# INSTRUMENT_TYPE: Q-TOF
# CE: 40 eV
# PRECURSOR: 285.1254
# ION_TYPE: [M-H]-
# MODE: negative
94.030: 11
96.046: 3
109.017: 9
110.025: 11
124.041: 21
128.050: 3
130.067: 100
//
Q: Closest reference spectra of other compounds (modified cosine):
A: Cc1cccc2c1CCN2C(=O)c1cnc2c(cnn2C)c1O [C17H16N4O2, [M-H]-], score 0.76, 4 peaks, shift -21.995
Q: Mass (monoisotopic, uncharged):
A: 286.1317
Q: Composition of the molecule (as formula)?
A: C16H18N2O3
Q: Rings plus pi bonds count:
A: 9
Q: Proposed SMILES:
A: Cn1c(C(=O)N2CCCC(C(=O)O)C2)cc2ccccc21
Q: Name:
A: 1-(1-methyl-1H-indole-2-carbonyl)piperidine-3-carboxylic acid
